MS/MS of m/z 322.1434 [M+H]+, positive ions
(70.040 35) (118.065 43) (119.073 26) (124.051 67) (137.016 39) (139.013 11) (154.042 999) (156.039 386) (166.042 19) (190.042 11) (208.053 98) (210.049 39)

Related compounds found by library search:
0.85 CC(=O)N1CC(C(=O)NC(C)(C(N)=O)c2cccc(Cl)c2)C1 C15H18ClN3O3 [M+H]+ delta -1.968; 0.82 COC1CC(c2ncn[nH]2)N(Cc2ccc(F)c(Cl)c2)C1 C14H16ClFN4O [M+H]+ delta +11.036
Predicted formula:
C15H20ClN5O
What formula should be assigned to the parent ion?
C15H21ClN5O+
Canonical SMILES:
CN(C)C(CNC(=O)CCn1cncn1)c1ccccc1Cl
What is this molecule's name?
N-[2-(2-chlorophenyl)-2-(dimethylamino)ethyl]-3-(1H-1,2,4-triazol-1-yl)propanamide
Which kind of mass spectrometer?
Bruker timsTOF Pro 2
Collision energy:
40 eV
CCS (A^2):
169.9
